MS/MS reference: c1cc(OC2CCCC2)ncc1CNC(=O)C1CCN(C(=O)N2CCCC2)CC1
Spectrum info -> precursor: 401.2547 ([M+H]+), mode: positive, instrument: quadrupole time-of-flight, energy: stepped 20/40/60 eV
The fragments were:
80.0497|51 [C5H6N+]; 84.0810|154 [C5H10N+]; 94.0658|31 [C6H8N+]; 98.0606|379 [C5H8NO+]; 108.0452|679 [C6H6NO+]; 110.0598|41 [C6H8NO+]; 111.0925|89 [C6H11N2+]; 112.0764|842 [C6H10NO+]; 127.0873|39 [C6H11N2O+]; 151.0509|35 [C7H7N2O2+]; 155.0819|126 [C7H11N2O2+]; 209.1289|73 [C11H17N2O2+]; 218.1290|60 [C12H16N3O+]; 219.1208|27; 226.1550|71 [C11H20N3O2+]; 262.1183|83 [C13H16N3O3+]; 333.1925|1000 [C17H25N4O3+]; 401.2557|498 [C22H33N4O3+]
Collision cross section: 196.0
